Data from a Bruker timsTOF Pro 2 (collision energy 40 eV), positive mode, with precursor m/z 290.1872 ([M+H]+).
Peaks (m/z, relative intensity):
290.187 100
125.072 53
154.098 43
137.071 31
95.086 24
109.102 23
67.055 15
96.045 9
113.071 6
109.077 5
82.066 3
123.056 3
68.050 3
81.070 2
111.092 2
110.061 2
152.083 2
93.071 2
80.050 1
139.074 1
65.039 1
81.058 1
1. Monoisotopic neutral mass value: 289.1790
2. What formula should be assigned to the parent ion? C16H24N3O2+
3. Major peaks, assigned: 154.098 C7H12N3O+, 137.071 C7H9N2O+, 125.072 C6H9N2O+, 109.102 C8H13+, 95.086 C7H11+
4. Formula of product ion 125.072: C6H9N2O+
5. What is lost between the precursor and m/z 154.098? C9H12O
6. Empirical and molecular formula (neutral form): C16H23N3O2
7. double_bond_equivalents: 7
8. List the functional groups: amide; phenol; pyrazole
9. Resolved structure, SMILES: Cn1nc(O)c2c1CN(C(=O)CC1CC3CCC1C3)CC2
10. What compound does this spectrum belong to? 2-{bicyclo[2.2.1]heptan-2-yl}-1-{3-hydroxy-1-methyl-1H,4H,5H,6H,7H-pyrazolo[3,4-c]pyridin-6-yl}ethan-1-one
